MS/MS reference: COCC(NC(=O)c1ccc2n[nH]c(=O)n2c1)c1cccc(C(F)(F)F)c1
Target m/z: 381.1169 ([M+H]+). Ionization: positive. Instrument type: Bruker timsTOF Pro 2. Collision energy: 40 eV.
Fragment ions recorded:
abundant (30-100%): m/z 162.0303
less abundant (5-30%): m/z 134.0353, 149.0402, 151.0352, 153.0511, 171.0419, 179.0567, 183.0621, 203.0682
low abundance (0-5%): m/z 78.0337, 106.0287, 133.0454, 155.0669, 173.0570
